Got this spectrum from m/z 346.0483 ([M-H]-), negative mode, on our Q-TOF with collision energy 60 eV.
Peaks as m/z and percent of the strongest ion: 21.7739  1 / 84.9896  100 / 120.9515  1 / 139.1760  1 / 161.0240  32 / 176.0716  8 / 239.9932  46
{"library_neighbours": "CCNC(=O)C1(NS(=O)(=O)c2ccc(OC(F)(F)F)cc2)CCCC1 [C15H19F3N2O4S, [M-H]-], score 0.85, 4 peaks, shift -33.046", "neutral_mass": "347.0551", "candidate_formulas": "C13H12F3N3O3S (+1.2 ppm), C12H14ClF4NO4 (+2.4 ppm), C18H9F4NO2 (-3.9 ppm), C13H15ClF5NS (+6.3 ppm), C11H16ClF2NO7 (-8.0 ppm); 108 CHNOPSFCl formulas within 10 ppm", "formula": "C13H12F3N3O3S", "smiles": "O=S(=O)(c1ccc(OC(F)(F)F)cc1)N1CC(c2cc[nH]n2)C1"}
